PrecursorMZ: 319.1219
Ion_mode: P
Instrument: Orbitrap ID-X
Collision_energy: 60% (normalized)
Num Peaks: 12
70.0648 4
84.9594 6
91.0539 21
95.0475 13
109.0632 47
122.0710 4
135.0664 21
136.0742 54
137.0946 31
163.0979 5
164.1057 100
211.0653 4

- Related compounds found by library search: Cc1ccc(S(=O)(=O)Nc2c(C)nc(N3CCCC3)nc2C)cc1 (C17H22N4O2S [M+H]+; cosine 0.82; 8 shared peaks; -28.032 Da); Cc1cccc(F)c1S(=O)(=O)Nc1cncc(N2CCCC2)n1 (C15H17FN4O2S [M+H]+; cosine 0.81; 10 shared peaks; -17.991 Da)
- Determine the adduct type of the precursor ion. [M+H]+
- Candidate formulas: C15H18N4O2S (-1.3 ppm), C13H12F2N8 (-2.1 ppm), C8H21ClFN6O2P (+3.2 ppm), C12H19FN4O3S (-4.9 ppm); 28 CHNOPSFCl formulas within 5 ppm
- Which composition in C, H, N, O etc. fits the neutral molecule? C15H18N4O2S
- Main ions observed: 164.1057 C8H12N4+, 163.0979 C8H11N4+, 137.0946 C7H11N3+, 136.0742 C6H8N4+, 135.0664 C6H7N4+, 109.0632 C5H7N3+, 95.0475 C4H5N3+, 91.0539 C7H7+
- RDBE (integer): 9
- Identify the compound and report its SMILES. c1nc(N2CCCC2)ncc1NS(=O)(=O)Cc1ccccc1
